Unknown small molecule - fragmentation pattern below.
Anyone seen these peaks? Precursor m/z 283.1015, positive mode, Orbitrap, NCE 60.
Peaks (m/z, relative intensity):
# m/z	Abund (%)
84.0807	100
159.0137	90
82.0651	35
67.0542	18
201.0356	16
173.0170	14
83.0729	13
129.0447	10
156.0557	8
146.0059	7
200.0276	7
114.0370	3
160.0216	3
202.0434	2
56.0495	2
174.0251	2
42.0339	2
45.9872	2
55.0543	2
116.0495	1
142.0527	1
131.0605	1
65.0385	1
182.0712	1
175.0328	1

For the [M+H]+ case the neutral comes to 283.1015 - 1.0073 = 282.0942 Da.
At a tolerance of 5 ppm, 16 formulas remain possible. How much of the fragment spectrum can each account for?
C9H13F3N4O3 +0.9 ppm, 87%
C15H14N4S +1.1 ppm, 99%
C14H16ClFN2O +2.5 ppm, 62%
C12H15FN4OS -3.0 ppm, 97%
Equal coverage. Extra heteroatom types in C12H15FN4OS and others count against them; C15H14N4S stands (+1.1 ppm, RDBE 11).
Fragment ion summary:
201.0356 C10H7N3S+, loss of C5H8N
173.0170 C9H5N2S+, loss of C6H10N2
159.0137 C9H5NS+, loss of C6H10N3
84.0807 C5H10N+, loss of C10H5N3S
83.0729 C5H9N+, loss of C10H6N3S
82.0651 C5H8N+, loss of C10H7N3S
67.0542 C5H7+, loss of C10H8N4S
Putative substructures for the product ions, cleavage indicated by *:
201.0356 *Nc1nc(-c2ccc(C#N)cc2)cs1
173.0170 *Nc1nc(-c2ccc(*)cc2)cs1
159.0137 *c1ccc(-c2csc(*)n2)cc1
84.0807 *N=C1CCCC1
The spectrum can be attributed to Remodelin, C15H14N4S, n1c(-c2ccc(C#N)cc2)csc1NN=C1CCCC1.
Be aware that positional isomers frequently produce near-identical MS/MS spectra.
